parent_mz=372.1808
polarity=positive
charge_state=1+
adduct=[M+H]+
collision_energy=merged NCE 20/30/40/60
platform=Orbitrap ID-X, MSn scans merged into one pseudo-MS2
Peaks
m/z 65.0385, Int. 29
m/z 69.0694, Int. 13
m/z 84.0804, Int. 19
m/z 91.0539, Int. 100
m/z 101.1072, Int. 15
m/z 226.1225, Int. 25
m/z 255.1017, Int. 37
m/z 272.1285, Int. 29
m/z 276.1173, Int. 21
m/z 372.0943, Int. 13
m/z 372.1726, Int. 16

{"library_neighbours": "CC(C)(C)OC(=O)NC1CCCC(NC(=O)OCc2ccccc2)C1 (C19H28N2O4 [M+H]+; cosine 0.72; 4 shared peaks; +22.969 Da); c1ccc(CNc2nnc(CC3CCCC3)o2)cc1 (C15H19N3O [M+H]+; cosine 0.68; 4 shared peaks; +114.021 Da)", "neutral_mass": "371.1733", "formula": "C21H25NO5", "diagnostic_ions": "91.0539 = benzyl/tropylium", "smiles": "CC(C)(C)Oc1ccc(CC(NC(=O)OCc2ccccc2)C(=O)O)cc1", "name": "Z-TYR(TBU)-OH"}
